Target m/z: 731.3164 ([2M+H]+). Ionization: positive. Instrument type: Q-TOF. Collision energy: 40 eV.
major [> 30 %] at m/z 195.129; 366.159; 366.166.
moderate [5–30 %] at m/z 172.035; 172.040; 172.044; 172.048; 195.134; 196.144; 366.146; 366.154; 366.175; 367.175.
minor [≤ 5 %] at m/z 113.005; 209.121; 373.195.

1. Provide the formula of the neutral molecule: C21H20FN3O2
2. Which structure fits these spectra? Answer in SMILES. c1cccc2c(C(=O)N3CCNC(Cc4ccc(F)cc4)C3)c[nH]c(=O)c12
3. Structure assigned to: 4-{3-[(4-fluorophenyl)methyl]piperazine-1-carbonyl}-1,2-dihydroisoquinolin-1-one
